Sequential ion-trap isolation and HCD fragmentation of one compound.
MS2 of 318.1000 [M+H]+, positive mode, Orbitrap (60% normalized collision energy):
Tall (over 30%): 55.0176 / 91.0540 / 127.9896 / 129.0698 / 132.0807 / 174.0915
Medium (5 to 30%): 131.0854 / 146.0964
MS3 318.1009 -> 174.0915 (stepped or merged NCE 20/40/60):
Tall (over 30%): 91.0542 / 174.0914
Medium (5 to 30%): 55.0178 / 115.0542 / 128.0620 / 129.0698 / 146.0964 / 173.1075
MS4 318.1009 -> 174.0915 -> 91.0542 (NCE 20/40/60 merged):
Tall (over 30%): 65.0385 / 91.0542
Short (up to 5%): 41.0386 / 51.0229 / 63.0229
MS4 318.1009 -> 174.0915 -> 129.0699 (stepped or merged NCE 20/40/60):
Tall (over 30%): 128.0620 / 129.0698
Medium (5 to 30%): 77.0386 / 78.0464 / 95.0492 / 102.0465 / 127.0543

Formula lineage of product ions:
C16H17ClN3O2+ -(C5H5ClN2O)-> C11H12NO+ -(C4H5NO)-> C7H7+
C16H17ClN3O2+ -(C5H5ClN2O)-> C11H12NO+ -(CH3NO)-> C10H9+
Formula	C16H16ClN3O2
Name	rac-4-chloro-N-[(2R,3S)-6-oxo-2-phenylpiperidin-3-yl]-1H-pyrrole-2-carboxamide
Smiles	O=C1CCC(NC(=O)c2cc(Cl)c[nH]2)C(c2ccccc2)N1
